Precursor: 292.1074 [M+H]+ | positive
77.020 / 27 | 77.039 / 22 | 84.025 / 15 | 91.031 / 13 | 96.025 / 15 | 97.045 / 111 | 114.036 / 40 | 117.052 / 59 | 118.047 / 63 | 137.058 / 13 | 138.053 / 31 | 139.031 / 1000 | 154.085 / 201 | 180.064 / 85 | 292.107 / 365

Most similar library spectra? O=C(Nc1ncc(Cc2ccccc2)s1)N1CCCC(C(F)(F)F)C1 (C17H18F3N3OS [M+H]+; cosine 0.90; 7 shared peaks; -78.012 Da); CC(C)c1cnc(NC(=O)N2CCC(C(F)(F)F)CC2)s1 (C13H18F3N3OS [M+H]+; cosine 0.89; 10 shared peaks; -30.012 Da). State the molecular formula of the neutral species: C12H13F4N3O. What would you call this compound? N-(3-fluoropyridin-4-yl)-4-(trifluoromethyl)piperidine-1-carboxamide. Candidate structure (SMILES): O=C(Nc1ccncc1F)N1CCC(C(F)(F)F)CC1. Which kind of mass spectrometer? Bruker timsTOF Pro 2. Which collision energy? 20/40/60 eV combined. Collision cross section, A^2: 164.8.
